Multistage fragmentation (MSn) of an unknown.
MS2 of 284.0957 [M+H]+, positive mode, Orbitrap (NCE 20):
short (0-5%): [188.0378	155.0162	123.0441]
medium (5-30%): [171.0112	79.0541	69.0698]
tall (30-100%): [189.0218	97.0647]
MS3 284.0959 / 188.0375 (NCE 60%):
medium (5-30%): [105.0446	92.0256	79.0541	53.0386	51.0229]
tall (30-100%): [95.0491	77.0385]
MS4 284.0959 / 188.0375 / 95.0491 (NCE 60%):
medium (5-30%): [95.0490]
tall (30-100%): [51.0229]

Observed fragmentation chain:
C13H18NO4S+, minus C6H8O gives C7H10NO3S+, minus CH3NO2S gives C6H7O+
Question: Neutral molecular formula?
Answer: C13H17NO4S
Question: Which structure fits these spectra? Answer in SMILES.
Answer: COc1ccccc1S(=O)(=O)NC(=O)C1CC1(C)C
